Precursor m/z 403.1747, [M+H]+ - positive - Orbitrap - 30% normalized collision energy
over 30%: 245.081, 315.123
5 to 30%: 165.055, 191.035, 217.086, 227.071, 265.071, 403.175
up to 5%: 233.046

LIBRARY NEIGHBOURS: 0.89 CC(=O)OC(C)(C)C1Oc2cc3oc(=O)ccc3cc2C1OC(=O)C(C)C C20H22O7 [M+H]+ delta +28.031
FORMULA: C22H26O7
CLASS: Coumarins and derivatives / Furanocoumarins
NAME: [2-[2-(2-methylpropanoyloxy)propan-2-yl]-7-oxo-2,3-dihydrofuro[3,2-g]chromen-3-yl] 2-methylpropanoate
SMILES: CC(C)C(=O)OC1c2cc3ccc(=O)oc3cc2OC1C(C)(C)OC(=O)C(C)C
